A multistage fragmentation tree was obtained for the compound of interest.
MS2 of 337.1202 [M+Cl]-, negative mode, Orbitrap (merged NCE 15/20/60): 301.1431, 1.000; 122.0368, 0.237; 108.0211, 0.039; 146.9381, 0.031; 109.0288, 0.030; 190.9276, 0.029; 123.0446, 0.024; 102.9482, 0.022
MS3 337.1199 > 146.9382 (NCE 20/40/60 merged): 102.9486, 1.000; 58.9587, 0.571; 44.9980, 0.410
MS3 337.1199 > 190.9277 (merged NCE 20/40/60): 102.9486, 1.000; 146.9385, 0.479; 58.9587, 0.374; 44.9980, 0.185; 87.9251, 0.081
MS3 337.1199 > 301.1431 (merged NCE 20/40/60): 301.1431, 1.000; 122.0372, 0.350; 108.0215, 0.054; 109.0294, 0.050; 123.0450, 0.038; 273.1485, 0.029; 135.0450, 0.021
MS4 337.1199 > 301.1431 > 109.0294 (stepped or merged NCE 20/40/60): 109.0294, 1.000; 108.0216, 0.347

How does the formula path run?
C18H22ClO4- -(ClH)-> C18H21O4- -(C12H16O2)-> C6H5O2-
Question: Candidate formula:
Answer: C18H22O4
Question: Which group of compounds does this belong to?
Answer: Lignans, neolignans and related compounds > Dibenzylbutane lignans
Question: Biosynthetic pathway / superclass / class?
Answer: Shikimates and Phenylpropanoids; Lignans
Question: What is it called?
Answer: Masoprocol
Question: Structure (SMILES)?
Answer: c1(O)cc(CC(C)C(C)Cc2ccc(O)c(O)c2)ccc1O
Question: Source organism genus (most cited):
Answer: Larrea
